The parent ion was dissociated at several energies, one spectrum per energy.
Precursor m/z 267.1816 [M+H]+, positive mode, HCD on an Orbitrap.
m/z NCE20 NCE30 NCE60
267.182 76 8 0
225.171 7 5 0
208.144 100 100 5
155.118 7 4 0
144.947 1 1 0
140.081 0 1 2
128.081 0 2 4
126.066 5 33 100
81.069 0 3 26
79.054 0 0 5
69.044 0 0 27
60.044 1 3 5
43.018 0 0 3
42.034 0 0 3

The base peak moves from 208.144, C11H18N3O+, at the lowest energy to 126.066, C5H8N3O+, at the highest.
Assigned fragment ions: 208.144 C11H18N3O+, 126.066 C5H8N3O+, 81.069 C6H9+. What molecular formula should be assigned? C13H22N4O2. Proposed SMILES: CC(=O)NC1CCCCC1Cc1nn(C)c(=O)n1C. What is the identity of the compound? rac-N-[(1R,2R)-2-[(1,4-dimethyl-5-oxo-4,5-dihydro-1H-1,2,4-triazol-3-yl)methyl]cyclohexyl]acetamide.
